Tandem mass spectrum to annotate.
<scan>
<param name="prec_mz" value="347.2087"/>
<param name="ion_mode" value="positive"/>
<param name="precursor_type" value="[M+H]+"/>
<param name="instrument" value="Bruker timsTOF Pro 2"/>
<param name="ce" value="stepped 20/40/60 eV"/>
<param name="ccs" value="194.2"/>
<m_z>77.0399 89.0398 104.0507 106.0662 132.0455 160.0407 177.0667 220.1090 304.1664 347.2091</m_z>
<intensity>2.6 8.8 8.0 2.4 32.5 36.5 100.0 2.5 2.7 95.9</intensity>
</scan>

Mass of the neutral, [M+H]+ basis: 347.2087 - 1.0073 = 346.2014 Da
There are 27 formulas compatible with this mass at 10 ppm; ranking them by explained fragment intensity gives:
C18H26N4O3 +2.7 ppm, 100%
C15H28ClFN6 -9.8 ppm, 89%
C13H24F2N8O -7.8 ppm, 81%
C16H23FN8 -4.5 ppm, 79%
Note: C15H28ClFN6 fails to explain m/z 220.1090, but C18H26N4O3 accounts for it as C11H14N3O2+.
Scoring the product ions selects C18H26N4O3 (mass error +2.7 ppm, RDBE 8).
Key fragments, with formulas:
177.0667 C9H9N2O2+, loss of C9H18N2O
160.0407 C9H6NO2+, loss of C9H21N3O
132.0455 C8H6NO+, loss of C10H21N3O2
104.0507 C7H6N+, loss of C11H21N3O3
89.0398 C7H5+, loss of C11H22N4O3
These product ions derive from NC(=O)NCc1ccc(C(=O)N2CCN(C3CCOCC3)CC2)cc1, molecular formula C18H26N4O3.
